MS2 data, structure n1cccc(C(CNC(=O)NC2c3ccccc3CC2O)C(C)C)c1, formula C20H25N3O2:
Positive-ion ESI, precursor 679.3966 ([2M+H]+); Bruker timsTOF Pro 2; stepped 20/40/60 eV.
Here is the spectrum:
strong (>30%): 133.0653 [C9H9O+] 208.1438 [C11H18N3O+] 340.2027 [C20H26N3O2+]
medium (5-30%): 191.1181 [C11H15N2O+]
CCS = 248.1
